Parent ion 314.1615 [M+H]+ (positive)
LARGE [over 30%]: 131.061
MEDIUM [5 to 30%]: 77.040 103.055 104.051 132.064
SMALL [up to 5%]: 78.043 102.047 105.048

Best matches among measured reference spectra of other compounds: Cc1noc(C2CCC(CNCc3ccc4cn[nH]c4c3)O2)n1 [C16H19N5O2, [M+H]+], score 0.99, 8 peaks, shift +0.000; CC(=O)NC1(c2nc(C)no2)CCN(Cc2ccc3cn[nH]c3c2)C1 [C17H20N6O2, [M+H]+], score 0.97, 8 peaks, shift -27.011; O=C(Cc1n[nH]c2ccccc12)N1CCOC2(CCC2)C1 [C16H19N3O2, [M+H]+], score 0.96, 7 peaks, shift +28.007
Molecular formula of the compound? C16H19N5O2
Which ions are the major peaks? 131.061 C8H7N2+; 77.040 C6H5+
Which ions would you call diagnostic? 77.040 = phenyl
SMILES: Cc1noc(C2CCC(CNCc3cccc4cn[nH]c34)O2)n1
Instrument: Bruker timsTOF Pro 2
CE: 60 eV
Collision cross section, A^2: 170.3
